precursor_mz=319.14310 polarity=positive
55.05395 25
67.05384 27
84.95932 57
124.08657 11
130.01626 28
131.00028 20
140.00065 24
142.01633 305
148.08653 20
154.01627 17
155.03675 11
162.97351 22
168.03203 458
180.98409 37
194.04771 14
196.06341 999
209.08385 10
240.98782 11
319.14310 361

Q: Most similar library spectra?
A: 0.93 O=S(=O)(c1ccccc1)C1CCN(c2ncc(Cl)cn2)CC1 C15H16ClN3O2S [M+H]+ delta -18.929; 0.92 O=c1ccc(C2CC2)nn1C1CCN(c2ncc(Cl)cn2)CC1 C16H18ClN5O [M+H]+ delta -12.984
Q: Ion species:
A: [M+H]+
Q: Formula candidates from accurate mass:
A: C15H19ClN6 (-0.5 ppm), C12H22N4O4S (-1.1 ppm), C13H23FN4S2 (+3.2 ppm); 23 CHNOPSFCl formulas within 5 ppm
Q: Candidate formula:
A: C15H19ClN6
Q: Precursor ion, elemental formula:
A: C15H20ClN6+
Q: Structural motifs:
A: piperidine, pyrimidine, aryl chloride
Q: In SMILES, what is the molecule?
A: Cc1cnc(N(C)C2CCCN(c3ncc(Cl)cn3)C2)nc1
Q: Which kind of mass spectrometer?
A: Orbitrap ID-X
Q: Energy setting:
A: merged NCE 20/30/60
